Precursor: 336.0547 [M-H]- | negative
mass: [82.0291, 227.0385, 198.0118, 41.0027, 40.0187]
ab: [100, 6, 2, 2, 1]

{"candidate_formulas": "C9H14F3NO9 (-0.3 ppm), C10H16ClN5O4S (+2.4 ppm), C15H13ClFN3O3 (-2.9 ppm), C8H13ClFN9OS (-4.9 ppm); 47 CHNOPSFCl formulas within 5 ppm", "formula": "C15H13ClFN3O3", "smiles": "Cc1cc(C(=O)N2CC(C(=O)Nc3ccc(F)c(Cl)c3)C2)no1", "instrument": "Orbitrap ID-X", "collision_energy": "NCE 30%"}
